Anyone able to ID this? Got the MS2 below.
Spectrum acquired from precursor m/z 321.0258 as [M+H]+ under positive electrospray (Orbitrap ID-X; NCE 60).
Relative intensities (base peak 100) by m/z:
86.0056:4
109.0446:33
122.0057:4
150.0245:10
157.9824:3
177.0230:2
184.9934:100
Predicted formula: C15H10ClFN2OS. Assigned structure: O=C(Cc1ccc(F)cc1)Nc1nc2c(Cl)cccc2s1.
